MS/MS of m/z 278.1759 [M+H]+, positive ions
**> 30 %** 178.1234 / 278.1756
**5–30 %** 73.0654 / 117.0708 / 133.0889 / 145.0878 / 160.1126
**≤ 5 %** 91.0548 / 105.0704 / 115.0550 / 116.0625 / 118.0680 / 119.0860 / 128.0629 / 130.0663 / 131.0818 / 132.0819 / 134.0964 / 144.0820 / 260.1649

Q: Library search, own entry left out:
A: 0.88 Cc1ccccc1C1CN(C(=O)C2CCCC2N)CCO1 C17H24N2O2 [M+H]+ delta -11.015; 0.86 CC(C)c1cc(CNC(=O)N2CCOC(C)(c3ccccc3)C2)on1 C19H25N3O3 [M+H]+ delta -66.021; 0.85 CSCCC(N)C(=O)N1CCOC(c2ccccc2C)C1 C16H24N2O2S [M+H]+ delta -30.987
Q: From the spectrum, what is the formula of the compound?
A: C16H23NO3
Q: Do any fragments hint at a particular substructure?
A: 91.0548 = benzyl/tropylium
Q: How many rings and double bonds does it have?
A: 6
Q: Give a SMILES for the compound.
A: Cc1ccccc1C1CN(C(=O)C(C)(C)CO)CCO1
Q: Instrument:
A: Bruker timsTOF Pro 2
Q: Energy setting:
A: stepped 20/40/60 eV
Q: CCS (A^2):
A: 167.2
